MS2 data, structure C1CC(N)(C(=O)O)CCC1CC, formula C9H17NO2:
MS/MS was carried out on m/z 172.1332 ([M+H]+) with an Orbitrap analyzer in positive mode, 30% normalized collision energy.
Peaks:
       m/z     Height        Ion
   67.0539         16      C5H7+
  109.1008         22     C8H13+
  126.1273        100    C8H16N+
